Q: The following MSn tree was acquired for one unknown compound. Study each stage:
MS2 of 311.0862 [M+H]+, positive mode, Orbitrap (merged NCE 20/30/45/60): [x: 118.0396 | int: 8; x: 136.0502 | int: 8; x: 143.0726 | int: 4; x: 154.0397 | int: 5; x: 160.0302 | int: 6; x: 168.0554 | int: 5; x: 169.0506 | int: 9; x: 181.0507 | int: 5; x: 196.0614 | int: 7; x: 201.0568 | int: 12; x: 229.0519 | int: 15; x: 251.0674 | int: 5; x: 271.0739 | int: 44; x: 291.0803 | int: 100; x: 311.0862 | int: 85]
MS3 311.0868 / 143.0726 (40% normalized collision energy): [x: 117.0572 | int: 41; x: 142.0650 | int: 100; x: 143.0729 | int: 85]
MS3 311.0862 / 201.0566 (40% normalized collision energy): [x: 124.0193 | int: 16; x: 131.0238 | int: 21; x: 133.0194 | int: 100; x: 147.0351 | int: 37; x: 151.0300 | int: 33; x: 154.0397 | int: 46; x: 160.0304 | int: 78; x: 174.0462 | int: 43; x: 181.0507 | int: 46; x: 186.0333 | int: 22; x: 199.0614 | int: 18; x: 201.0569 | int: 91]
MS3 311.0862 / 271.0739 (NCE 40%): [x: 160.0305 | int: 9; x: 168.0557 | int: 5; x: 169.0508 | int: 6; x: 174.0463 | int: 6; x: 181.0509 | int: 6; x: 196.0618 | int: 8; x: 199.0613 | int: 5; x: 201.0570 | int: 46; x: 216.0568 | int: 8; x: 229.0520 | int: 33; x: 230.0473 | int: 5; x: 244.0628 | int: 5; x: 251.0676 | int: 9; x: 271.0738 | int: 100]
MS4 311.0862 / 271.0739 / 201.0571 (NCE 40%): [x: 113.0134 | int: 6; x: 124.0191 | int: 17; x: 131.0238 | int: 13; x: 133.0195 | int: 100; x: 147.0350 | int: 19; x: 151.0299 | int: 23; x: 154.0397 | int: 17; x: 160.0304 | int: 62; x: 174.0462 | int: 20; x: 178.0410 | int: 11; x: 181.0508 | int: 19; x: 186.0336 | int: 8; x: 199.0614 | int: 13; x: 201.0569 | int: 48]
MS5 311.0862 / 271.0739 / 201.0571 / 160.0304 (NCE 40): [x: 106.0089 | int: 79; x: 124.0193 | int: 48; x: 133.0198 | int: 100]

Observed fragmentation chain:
C12H10F3N6O+, minus F2H2 gives C12H8FN6O+
Proposed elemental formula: C12H9F3N6O. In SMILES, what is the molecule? c12ccc(C(=O)Nc3cn(C)nc3C(F)(F)F)cn1cnn2.
